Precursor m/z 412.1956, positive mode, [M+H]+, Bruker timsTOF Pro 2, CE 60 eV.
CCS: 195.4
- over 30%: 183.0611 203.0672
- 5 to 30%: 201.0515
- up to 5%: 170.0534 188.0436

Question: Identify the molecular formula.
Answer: C22H23F2N5O
Question: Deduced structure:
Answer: O=C(CCn1cncn1)N1CCN(C(c2ccc(F)cc2)c2ccc(F)cc2)CC1
